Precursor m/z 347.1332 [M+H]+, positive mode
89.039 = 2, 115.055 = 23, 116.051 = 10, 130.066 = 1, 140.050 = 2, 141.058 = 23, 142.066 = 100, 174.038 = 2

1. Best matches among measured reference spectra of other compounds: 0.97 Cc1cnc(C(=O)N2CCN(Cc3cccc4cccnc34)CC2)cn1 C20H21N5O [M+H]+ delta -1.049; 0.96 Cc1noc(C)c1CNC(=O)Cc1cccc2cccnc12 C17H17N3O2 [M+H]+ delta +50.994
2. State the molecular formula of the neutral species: C20H18N4S
3. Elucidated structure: Cc1cccc(-c2nnc(SCc3cccc4cccnc34)n2C)c1
4. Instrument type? Bruker timsTOF Pro 2
5. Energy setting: 60 eV
6. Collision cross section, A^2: 183.2
